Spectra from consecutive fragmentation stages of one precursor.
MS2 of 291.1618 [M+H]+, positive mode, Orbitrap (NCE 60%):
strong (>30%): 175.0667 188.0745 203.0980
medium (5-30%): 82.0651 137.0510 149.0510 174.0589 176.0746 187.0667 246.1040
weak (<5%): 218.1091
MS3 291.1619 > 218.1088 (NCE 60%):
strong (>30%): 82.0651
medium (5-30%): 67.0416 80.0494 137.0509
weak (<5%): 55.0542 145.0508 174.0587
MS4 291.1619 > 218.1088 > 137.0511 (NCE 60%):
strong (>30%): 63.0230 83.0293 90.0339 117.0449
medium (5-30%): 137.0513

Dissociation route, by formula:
C15H20FN4O+ -(C3H7NO)-> C12H13FN3+ -(C5H7N)-> C7H6FN2+
Formula: C15H19FN4O
2D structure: CCNC(=O)N1CCC(c2nc3c(F)cccc3[nH]2)CC1
